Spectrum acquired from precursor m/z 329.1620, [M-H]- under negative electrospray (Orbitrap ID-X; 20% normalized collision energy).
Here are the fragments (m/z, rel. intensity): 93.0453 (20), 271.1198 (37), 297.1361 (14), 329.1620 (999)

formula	C17H22N4O3
precursor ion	C17H21N4O3-
fragments	271.1198 C14H15N4O2-
smiles	O(C)CCOc1cc(CNC(=O)C2CCc3nc[nH]c3C2)ccn1
